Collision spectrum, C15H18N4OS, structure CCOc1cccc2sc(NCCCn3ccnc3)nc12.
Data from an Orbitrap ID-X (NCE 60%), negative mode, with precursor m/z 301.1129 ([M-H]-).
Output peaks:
* 57.975 4%
* 67.030 31% [C3H3N2-]
* 150.001 21% [C7H4NOS-]
* 162.996 3% [C7H3N2OS-]
* 164.004 20% [C7H4N2OS-]
* 177.012 100% [C8H5N2OS-]
* 191.027 17% [C9H7N2OS-]
